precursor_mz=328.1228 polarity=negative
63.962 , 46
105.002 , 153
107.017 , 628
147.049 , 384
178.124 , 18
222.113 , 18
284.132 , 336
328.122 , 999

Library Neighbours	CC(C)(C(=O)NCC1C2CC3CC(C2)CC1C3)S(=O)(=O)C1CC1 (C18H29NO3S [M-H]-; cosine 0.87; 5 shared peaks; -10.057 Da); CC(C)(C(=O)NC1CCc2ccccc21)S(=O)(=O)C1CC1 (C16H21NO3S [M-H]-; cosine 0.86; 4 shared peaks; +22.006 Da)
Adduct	[M-H]-
Candidate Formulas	C15H23NO5S (+1.2 ppm), C16H24FNOS2 (+5.3 ppm), C13H20FN5O2S (-6.4 ppm), C11H23NO10 (-6.4 ppm); 45 CHNOPSFCl formulas within 10 ppm
Formula	C15H23NO5S
Fragments	284.132 C14H22NO3S-, 147.049 C6H11O2S-, 107.017 C3H7O2S-, 105.002 C3H5O2S-, 63.962 O2S-
Neutral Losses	CO2 (carbon dioxide) to 284.132
Smiles	O=S(=O)(C1CC1)C(C)(C)C(=O)N1CCC2(C(=O)O)CCCC12
Instrument	Bruker timsTOF Pro 2
Collision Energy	stepped 20/40/60 eV
Ccs	171.9
